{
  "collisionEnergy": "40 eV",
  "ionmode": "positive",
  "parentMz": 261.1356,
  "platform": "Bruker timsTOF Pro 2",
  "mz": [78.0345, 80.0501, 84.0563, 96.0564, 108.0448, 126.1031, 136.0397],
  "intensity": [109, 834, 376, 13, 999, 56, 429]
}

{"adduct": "[M+H]+", "formula": "C13H16N4O2", "smiles": "CC(C)n1nccc1NC(=O)Cn1ccccc1=O"}
